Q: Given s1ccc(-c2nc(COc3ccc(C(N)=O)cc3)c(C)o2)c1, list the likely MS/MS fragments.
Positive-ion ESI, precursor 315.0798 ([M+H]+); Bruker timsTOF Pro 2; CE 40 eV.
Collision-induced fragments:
Tall	110.006 178.032 [C9H8NOS+]
Short	121.029 [C7H5O2+]
CCS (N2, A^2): 171.9
